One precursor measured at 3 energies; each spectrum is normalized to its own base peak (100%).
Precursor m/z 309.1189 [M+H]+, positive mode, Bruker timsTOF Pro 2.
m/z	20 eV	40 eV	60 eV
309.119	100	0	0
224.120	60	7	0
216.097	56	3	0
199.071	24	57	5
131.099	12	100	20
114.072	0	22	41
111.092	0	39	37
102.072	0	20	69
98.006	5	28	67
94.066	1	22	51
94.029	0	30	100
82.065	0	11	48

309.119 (C14H18FN4OS+) rules the low-energy spectrum, and 94.029 (C5H4NO+) rules the high-energy one.
Empirical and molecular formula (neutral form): C14H17FN4OS
Proposed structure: O=C(NCC1CC(F)CN1Cc1nccs1)c1ccc[nH]1
Any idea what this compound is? N-{[(2S,4S)-4-fluoro-1-[(1,3-thiazol-2-yl)methyl]pyrrolidin-2-yl]methyl}-1H-pyrrole-2-carboxamide
